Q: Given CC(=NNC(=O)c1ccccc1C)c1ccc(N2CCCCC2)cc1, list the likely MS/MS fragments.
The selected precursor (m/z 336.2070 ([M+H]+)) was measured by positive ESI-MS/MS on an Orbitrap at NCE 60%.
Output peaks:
91.0539 (14, C7H7+), 92.0491 (7, C6H6N+), 98.0960 (100), 104.0492 (9, C7H6N+), 106.0648 (6, C7H8N+), 118.0648 (9, C8H8N+), 119.0489 (17, C8H7O+), 132.0806 (29, C9H10N+), 145.0885 (7, C10H11N+), 160.1120 (49, C11H14N+), 161.1199 (16, C11H15N+), 175.1358 (6), 186.1278 (9, C13H16N+), 187.1230 (18, C12H15N2+), 201.1388 (23, C13H17N2+), 203.1546 (6, C13H19N2+)
